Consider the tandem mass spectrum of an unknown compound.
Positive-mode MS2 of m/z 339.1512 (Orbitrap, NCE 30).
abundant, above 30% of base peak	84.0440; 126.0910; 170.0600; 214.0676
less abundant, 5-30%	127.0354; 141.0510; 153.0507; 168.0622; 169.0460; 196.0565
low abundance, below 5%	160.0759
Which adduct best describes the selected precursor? [M+H]+
Which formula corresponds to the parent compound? C17H20F2N2O3
Give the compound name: (2S)-N-[3-(2,6-difluorophenyl)oxetan-3-yl]-5-oxo-1-(propan-2-yl)pyrrolidine-2-carboxamide
2D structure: C1OCC1(NC(=O)C1CCC(=O)N1C(C)C)c1c(F)cccc1F
